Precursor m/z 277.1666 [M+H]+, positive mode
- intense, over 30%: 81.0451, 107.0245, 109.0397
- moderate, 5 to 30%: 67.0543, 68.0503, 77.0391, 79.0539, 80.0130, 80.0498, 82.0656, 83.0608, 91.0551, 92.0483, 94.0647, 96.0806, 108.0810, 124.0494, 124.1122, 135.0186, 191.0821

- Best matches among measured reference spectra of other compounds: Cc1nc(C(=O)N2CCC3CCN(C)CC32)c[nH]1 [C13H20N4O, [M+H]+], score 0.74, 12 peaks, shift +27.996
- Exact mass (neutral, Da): 276.1586
- Molecular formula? C14H20N4O2
- Annotate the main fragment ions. 135.0186 C6H3N2O2+, 109.0397 C5H5N2O+, 107.0245 C5H3N2O+, 96.0806 C6H10N+, 82.0656 C5H8N+, 81.0451 C4H5N2+, 80.0498 C5H6N+, 79.0539 C6H7+
- Product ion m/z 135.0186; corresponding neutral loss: C8H18N2
- Best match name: (2R,3R)-N-(5-carbamoyl-1H-pyrrol-3-yl)-2-cyclopropylpiperidine-3-carboxamide
- Proposed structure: O=C(N)c1cc(NC(=O)C2CCCNC2C2CC2)c[nH]1
- MS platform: Bruker timsTOF Pro 2
- Which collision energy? 60 eV
- CCS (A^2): 173.4
